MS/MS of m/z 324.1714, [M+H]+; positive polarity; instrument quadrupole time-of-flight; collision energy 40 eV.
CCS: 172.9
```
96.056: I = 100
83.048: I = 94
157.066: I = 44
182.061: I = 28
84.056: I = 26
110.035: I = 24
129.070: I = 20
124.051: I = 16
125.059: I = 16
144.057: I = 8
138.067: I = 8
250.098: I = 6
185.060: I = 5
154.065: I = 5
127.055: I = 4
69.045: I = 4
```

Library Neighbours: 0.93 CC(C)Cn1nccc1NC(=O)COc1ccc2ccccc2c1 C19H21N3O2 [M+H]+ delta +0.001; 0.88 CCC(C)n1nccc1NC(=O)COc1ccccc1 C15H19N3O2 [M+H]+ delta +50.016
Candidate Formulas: C13H27Cl2N5 (-0.7 ppm), C19H21N3O2 (+2.3 ppm), C11H26ClN7S (-5.5 ppm), C16H25N3O2S (-8.1 ppm); 28 CHNOPSFCl formulas within 10 ppm
Formula: C19H21N3O2
Fragments: 182.061 C12H8NO+, 157.066 C11H9O+, 110.035 C4H4N3O+, 96.056 C4H6N3+, 84.056 C3H6N3+
Groups: amide; benzene ring; pyrazole
Smiles: c1cnn(CC(C)C)c1NC(=O)COc1cccc2ccccc12
